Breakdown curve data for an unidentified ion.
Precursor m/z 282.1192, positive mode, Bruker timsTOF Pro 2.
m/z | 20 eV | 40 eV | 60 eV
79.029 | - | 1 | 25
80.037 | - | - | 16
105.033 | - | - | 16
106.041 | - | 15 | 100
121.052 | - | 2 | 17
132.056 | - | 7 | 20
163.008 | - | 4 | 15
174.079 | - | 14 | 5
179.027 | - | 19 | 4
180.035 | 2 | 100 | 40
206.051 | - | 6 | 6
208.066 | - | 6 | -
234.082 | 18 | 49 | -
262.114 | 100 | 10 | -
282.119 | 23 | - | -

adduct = [M+H]+
fragments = 262.114 C12H16N5S+; 234.082 C10H12N5S+; 180.035 C6H6N5S+; 179.027 C6H5N5S+; 174.079 C8H8N5+; 163.008 C6H3N4S+; 80.037 C4H4N2+; 79.029 C4H3N2+
formula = C12H16FN5S
smiles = C(C)(C)(F)CSc1nnc(-c2cnccn2)n1CC
